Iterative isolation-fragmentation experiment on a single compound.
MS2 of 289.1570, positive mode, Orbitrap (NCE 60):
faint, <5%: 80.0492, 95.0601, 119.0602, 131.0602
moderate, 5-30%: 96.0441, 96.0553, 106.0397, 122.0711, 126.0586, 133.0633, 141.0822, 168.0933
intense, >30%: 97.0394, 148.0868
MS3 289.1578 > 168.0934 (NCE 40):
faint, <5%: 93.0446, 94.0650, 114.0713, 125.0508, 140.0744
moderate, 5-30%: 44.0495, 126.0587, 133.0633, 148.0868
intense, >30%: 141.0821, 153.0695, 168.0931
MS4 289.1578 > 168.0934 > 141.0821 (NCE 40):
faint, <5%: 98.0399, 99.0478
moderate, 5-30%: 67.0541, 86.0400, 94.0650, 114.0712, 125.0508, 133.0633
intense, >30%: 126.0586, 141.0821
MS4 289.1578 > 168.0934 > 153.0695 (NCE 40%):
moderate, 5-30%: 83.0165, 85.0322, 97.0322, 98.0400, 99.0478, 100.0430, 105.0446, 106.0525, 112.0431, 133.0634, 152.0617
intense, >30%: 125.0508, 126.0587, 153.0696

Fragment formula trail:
C14H18FN6+ -(C6H7N3)-> C8H11FN3+ -(CHN)-> C7H10FN2+
C14H18FN6+ -(C6H7N3)-> C8H11FN3+ -(CH3)-> C7H8FN3+
Adduct	[M+H]+
Formula	C14H17FN6
Name	4-ethyl-5-fluoro-6-[4-(pyrimidin-2-yl)piperazin-1-yl]pyrimidine
Smiles	N1(c2ncnc(CC)c2F)CCN(c2ncccn2)CC1
